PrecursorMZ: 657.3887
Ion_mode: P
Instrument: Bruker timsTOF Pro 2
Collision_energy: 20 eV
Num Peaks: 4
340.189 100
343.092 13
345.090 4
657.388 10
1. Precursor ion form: [2M+Na]+
2. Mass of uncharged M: 317.1991
3. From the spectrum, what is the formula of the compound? C19H27NO3
